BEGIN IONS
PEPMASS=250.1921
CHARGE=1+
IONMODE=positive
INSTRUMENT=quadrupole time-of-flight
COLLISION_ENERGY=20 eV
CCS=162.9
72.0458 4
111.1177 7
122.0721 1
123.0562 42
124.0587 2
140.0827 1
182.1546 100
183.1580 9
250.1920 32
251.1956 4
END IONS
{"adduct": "[M+H]+", "formula": "C14H23N3O", "smiles": "CC1CCCC(NC(=O)CCn2cccn2)C1C"}
